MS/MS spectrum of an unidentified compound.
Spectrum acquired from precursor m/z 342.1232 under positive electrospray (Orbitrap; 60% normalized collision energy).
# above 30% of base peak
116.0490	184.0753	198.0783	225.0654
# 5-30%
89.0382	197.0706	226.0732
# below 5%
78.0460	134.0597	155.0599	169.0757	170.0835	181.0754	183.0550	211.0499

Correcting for [M+H]+, the parent compound comes out at 342.1232 - 1.0073 = 341.1159 Da.
Accurate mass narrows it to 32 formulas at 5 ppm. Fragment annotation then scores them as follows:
C11H13F2N9O2 -0.3 ppm, 100%
C21H15N3O2 -1.5 ppm, 100%
C12H17FN7O2P -1.8 ppm, 100%
C13H17ClFN7O -2.3 ppm, 94%
C18H16FN3O3 -4.8 ppm, 100%
Fragment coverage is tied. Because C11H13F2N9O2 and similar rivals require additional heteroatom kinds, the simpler C21H15N3O2 is chosen (-1.5 ppm; RDBE 16).
Going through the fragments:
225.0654 C13H9N2O2+, loss of C8H7N
198.0783 C12H10N2O+, loss of C9H6NO
197.0706 C12H9N2O+, loss of C9H7NO
184.0753 C12H10NO+, loss of C9H6N2O
116.0490 C8H6N+, loss of C13H10N2O2
Q: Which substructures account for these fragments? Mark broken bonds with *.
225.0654 *N1C(=O)c2cccnc2Oc2ccc(C)cc21
184.0753 *c1cc(C)ccc1Oc1ncccc1*
116.0490 *Cc1ccc(C#N)cc1
Output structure Cc1ccc2c(c1)N(Cc1ccc(C#N)cc1)C(=O)c1cccnc1O2, formula C21H15N3O2.
